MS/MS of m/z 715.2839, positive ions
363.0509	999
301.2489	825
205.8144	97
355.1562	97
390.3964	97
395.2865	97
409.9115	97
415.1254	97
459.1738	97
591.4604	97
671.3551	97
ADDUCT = [2M+H]+
FORMULA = C20H23NO3S
INSTRUMENT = Bruker timsTOF Pro 2
COLLISION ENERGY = 20 eV
